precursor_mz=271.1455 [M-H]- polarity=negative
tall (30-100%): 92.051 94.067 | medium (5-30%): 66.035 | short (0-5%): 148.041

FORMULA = C16H20N2O2
SMILES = c1cc(C)c(OCC)cc1NC(=O)C1(C#N)CCCC1
INSTRUMENT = Bruker timsTOF Pro 2
COLLISION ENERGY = 40 eV
CCS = 173.9
